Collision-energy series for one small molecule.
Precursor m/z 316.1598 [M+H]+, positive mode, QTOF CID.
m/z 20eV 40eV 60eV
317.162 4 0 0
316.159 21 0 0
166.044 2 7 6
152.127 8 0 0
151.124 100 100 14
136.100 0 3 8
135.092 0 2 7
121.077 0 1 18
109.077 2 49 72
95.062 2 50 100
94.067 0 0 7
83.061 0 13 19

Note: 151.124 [C9H15N2+] is the top peak at low CE, replaced by 95.062 [C5H7N2+] once the energy is high.
Question: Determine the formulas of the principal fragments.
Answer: 151.124 C9H15N2+; 95.062 C5H7N2+; 83.061 C4H7N2+
Question: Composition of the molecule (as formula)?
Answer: C16H21N5S
Question: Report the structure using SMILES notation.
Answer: Cc1csc2ncnc(NC(c3cnn(C)c3)C(C)(C)C)c12
Question: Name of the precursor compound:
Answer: N-[2,2-dimethyl-1-(1-methyl-1H-pyrazol-4-yl)propyl]-5-methylthieno[2,3-d]pyrimidin-4-amine
